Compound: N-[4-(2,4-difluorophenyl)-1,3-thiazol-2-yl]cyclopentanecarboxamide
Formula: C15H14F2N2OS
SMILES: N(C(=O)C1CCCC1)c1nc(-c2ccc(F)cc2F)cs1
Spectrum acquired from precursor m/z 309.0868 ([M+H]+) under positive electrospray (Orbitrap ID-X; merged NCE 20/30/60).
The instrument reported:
{"peak_list": [[69.070,29,"C5H9+"],[97.065,2,"C6H9O+"],[127.035,5],[171.007,9],[186.018,4],[213.029,100,"C9H7F2N2S+"],[309.087,34,"C15H15F2N2OS+"]]}
